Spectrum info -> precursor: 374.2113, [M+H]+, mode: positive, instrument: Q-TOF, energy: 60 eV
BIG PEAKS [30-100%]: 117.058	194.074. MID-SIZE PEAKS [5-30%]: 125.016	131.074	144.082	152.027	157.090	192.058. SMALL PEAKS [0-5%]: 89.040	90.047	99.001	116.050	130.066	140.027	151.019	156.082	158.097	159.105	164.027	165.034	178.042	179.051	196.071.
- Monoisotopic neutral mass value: 373.2033
- Candidate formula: C20H28ClN5
- What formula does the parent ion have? C20H29ClN5+
- MS2 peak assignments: 194.074 C11H13ClN+, 125.016 C7H6Cl+, 117.058 C8H7N+
- Loss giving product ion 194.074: C9H16N4
- Top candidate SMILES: C1(NCc2c(Cl)cccc2N2CCCC2)CCc2nc(C(C)C)nn2C1
